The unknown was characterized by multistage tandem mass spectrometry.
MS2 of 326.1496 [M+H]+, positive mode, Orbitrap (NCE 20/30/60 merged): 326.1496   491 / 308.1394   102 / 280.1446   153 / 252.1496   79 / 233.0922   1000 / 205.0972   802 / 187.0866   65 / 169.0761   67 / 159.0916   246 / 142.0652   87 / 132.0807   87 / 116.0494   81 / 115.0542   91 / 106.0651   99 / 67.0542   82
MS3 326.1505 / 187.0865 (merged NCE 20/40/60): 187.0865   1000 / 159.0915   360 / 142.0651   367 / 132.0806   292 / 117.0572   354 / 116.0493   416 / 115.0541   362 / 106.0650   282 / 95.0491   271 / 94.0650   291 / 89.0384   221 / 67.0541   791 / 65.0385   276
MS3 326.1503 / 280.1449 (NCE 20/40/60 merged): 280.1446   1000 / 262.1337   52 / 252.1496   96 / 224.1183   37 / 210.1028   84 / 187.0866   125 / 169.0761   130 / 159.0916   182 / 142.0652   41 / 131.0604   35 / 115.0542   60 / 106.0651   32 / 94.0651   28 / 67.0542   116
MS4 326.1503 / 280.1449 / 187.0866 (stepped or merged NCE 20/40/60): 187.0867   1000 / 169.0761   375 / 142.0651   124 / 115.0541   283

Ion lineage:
C18H20N3O3+, minus C7H9NO2 gives C11H11N2O+
C18H20N3O3+, minus CH2O2 gives C17H18N3O+, minus C6H7N gives C11H11N2O+
{"formula": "C18H19N3O3", "smiles": "c1ccc(NC(=O)C2CCCN(c3cccc(C(=O)O)n3)C2)cc1"}
